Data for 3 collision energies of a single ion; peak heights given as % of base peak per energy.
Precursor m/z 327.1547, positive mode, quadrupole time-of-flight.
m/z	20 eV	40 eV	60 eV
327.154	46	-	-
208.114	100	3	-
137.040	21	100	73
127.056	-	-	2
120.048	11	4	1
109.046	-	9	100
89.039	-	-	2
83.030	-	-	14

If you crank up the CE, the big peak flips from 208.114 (C12H15FNO+) to 109.046 (C7H6F+).
Question: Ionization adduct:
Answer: [M+H]+
Question: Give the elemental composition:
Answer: C16H23FN2O2S
Question: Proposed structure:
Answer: Cc1ccc(C(=O)NCC(C)(C)N2CCS(=O)CC2)cc1F
Question: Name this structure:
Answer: 3-fluoro-4-methyl-N-[2-methyl-2-(1-oxo-1lambda4-thiomorpholin-4-yl)propyl]benzamide
